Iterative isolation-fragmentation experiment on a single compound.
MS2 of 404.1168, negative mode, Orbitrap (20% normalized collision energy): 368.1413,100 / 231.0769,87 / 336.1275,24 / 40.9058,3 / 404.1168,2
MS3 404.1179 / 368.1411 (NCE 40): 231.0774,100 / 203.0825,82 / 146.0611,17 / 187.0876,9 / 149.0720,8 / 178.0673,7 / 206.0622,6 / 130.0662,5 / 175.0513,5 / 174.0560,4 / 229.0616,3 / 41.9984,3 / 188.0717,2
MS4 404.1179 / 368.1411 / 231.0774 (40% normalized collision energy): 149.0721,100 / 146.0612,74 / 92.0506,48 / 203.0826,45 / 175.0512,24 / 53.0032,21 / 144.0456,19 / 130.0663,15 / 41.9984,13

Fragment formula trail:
C20H20ClFN3O3-, minus ClH gives C20H19FN3O3-, minus C8H8FN gives C12H11N2O3-
adduct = [M+Cl]-
formula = C20H20FN3O3
smiles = CNC(=O)c1cccc(NC(=O)C2CC(=O)N(c3ccc(F)c(C)c3)C2)c1
